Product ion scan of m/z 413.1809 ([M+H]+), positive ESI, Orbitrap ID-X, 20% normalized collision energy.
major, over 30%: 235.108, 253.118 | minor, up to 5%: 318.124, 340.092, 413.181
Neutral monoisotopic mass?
412.1747
Which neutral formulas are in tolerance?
C23H31Cl2FO (+0.1 ppm), C14H27ClF2N8S (+0.1 ppm), C17H29FO10 (-2.1 ppm), C21H24N4O5 (-2.5 ppm); 72 CHNOPSFCl formulas within 5 ppm
Neutral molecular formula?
C21H24N4O5
Ion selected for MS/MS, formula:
C21H25N4O5+
Total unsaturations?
12
Compound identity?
N-(BUTAN-2-YL)-2-{3-[3-(3,4-DIMETHOXYPHENYL)-1,2,4-OXADIAZOL-5-YL]-2-OXO-1,2-DIHYDROPYRIDIN-1-YL}ACETAMIDE
Elucidated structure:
CCC(C)NC(=O)Cn1cccc(-c2nc(-c3ccc(OC)c(OC)c3)no2)c1=O
